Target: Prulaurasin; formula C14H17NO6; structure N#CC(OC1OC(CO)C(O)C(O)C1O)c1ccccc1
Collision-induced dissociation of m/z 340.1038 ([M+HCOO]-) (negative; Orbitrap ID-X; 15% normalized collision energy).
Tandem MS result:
44.998 (999, CHO2-), 71.014 (45, C3H3O2-), 101.025 (60, C4H5O3-), 113.025 (30, C5H5O3-), 161.046 (812, C6H9O5-), 188.056 (221, C7H10NO5-), 294.097 (70, C14H16NO6-), 340.102 (87)
